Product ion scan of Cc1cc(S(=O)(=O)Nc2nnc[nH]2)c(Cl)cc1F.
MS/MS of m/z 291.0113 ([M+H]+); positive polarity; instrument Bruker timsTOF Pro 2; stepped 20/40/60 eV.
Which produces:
291.012;100.0
84.044;39.0
143.007;34.9
190.065;19.3
83.034;17.4
107.030;16.3
225.035;13.3
108.037;12.2
206.969;12.1
159.001;10.6
171.012;6.6
116.991;6.4
131.006;4.6
95.030;3.6
158.018;3.4
185.028;3.3
273.000;3.3
Collision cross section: 159.3
